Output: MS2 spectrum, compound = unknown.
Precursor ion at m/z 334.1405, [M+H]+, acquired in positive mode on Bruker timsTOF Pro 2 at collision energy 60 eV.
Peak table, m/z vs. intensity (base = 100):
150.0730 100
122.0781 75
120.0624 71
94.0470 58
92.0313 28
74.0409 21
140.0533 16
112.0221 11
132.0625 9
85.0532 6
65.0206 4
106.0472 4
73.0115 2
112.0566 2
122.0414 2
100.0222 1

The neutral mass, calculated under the [M+H]+ assumption, is 334.1405 - 1.0073 = 333.1332 Da.
Mass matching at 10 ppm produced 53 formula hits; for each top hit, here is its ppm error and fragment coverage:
C14H21F2N3O2S +2.9 ppm, 100%
C12H23F3NO4P +4.6 ppm, 99%
C16H19F4NO2 -5.9 ppm, 99%
C11H19F4N3O4 +6.2 ppm, 99%
Consensus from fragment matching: C14H21F2N3O2S (+2.9 ppm error, RDBE 5).
Candidate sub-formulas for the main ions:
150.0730 C6H10F2NO+, loss of C8H12N2OS
122.0781 C5H10F2N+, loss of C9H12N2O2S
120.0624 C5H8F2N+, loss of C9H14N2O2S
94.0470 C3H6F2N+, loss of C11H16N2O2S
92.0313 C3H4F2N+, loss of C11H18N2O2S
On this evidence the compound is 4-(2,2-difluoroethyl)-N-[1-(4-methyl-1,3-thiazol-2-yl)propyl]morpholine-3-carboxamide (C14H21F2N3O2S), SMILES CCC(NC(=O)C1COCCN1CC(F)F)c1nc(C)cs1.
